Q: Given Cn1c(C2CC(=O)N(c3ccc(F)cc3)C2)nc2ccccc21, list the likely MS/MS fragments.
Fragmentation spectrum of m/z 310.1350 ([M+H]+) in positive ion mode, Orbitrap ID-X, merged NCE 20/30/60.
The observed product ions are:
{"peaks": [[96.0369, 2, "C6H5F+"], [97.0447, 4, "C6H6F+"], [124.0556, 100, "C7H7FN+"], [133.0760, 2, "C8H9N2+"], [145.0761, 15, "C9H9N2+"], [159.0917, 12, "C10H11N2+"], [178.0664, 3, "C10H9FNO+"], [187.0865, 73, "C11H11N2O+"], [310.1347, 72, "C18H17FN3O+"]]}
